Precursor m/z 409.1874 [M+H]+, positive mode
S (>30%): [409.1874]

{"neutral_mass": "408.1798", "candidate_formulas": "C14H26ClFN8O3 (+0.2 ppm), C22H24N4O4 (+0.9 ppm), C10H24F4N10OS (+2.4 ppm), C11H27ClF2N8O4 (-2.6 ppm); 64 CHNOPSFCl formulas within 5 ppm", "formula": "C22H24N4O4", "rdbe": "13", "instrument": "Orbitrap ID-X", "collision_energy": "NCE 20%"}
